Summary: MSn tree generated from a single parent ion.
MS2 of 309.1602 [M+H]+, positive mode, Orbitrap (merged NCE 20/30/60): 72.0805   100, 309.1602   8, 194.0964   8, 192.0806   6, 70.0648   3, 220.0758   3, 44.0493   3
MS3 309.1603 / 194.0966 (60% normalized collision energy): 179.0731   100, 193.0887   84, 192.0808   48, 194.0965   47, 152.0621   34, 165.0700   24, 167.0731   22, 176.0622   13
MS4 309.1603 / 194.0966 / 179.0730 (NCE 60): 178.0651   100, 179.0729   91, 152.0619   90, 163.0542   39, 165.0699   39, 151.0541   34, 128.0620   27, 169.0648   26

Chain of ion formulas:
C19H21N2O2+, minus C5H9NO2 gives C14H12N+, minus CH3 gives C13H9N+
Formula	C19H20N2O2
Smiles	CN(C)CCOC(=O)C1c2ccccc2C=Cc2ncccc21
